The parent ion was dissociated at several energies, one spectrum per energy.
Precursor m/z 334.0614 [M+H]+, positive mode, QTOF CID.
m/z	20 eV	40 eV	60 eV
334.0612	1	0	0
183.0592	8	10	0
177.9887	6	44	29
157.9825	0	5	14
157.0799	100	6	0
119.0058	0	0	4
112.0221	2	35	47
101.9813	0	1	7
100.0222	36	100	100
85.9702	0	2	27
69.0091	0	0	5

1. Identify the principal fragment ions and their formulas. 177.9887 C4H2F2N3OS+, 157.9825 C4HFN3OS+, 157.0799 C7H13N2S+, 112.0221 C5H6NS+
2. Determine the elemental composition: C11H13F2N5OS2
3. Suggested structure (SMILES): CCN(CCc1nccs1)C(=O)Nc1nnc(C(F)F)s1
4. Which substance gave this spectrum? 1-[5-(difluoromethyl)-1,3,4-thiadiazol-2-yl]-3-ethyl-3-[2-(1,3-thiazol-2-yl)ethyl]urea
